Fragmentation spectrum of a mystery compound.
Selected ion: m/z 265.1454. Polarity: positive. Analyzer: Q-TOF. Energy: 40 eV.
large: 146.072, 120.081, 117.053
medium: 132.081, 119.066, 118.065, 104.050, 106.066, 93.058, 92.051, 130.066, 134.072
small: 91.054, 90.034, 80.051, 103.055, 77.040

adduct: [M+H]+
formula: C16H16N4
smiles: Cc1ccnc(N2CCC(c3ccncc3)C2)c1C#N
name: 4-methyl-2-[3-(pyridin-4-yl)pyrrolidin-1-yl]pyridine-3-carbonitrile
